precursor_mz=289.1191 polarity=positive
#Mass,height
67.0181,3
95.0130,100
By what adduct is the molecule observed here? [M+H]+
Determine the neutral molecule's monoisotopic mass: 288.1110
Which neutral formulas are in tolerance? C15H16N2O4 (+2.8 ppm), C7H21ClN6O2S (-5.9 ppm), C10H14F2N6O2 (-9.7 ppm); 38 CHNOPSFCl formulas within 10 ppm
Give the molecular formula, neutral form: C15H16N2O4
Label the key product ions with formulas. 95.0130 C5H3O2+, 67.0181 C4H3O+
What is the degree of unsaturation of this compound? 9
Structure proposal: O=C(NC1CCN(C(=O)c2ccoc2)CC1)c1ccoc1
Instrument: Bruker timsTOF Pro 2
Which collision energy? 60 eV
CCS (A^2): 164.5
